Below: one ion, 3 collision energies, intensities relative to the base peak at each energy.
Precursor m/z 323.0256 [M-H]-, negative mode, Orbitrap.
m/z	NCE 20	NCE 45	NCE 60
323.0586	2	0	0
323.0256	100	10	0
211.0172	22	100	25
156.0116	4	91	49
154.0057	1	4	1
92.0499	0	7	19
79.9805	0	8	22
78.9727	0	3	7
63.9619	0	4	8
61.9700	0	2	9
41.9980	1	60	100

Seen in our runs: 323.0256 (C14H12ClN2O3S-) tops the low-energy scan, 41.9980 (CNO-) tops the high-energy scan.
FRAGMENTS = 92.0499 C6H6N-; 79.9805 H2NO2S-; 41.9980 CNO-
FORMULA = C14H13ClN2O3S
SMILES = S(N)(=O)(=O)c1ccc(CNC(=O)c2ccccc2Cl)cc1
NAME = 2-chloro-N-(4-sulfamoylbenzyl)benzamide
